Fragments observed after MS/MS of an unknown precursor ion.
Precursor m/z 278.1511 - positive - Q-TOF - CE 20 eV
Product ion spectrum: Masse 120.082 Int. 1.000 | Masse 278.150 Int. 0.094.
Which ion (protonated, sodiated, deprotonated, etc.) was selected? [M+H]+. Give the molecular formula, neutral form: C14H19N3O3. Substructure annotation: amide; alcohol; aniline nitrogen; benzene ring; pyrrolidine. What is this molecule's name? (2S,4R)-4-hydroxy-1-{2-[methyl(phenyl)amino]acetyl}pyrrolidine-2-carboxamide. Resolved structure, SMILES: CN(CC(=O)N1CC(O)CC1C(N)=O)c1ccccc1.
